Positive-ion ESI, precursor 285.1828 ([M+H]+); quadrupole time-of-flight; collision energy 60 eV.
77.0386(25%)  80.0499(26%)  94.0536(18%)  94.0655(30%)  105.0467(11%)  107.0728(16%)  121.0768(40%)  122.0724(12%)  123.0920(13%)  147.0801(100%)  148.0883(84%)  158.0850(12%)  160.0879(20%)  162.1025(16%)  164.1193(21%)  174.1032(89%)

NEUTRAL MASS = 284.1749
CANDIDATE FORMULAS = C15H20N6 (+2.0 ppm), C12H26F2N2OS (+7.5 ppm), C10H26FN4O2P (-7.8 ppm), C11H26ClFN4O (-8.4 ppm); 14 CHNOPSFCl formulas within 10 ppm
FORMULA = C15H20N6
GROUPS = piperazine; pyrimidine
NAME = 4-ethyl-6-methyl-2-[4-(pyridazin-4-yl)piperazin-1-yl]pyrimidine
SMILES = c1(C)cc(CC)nc(N2CCN(c3ccnnc3)CC2)n1
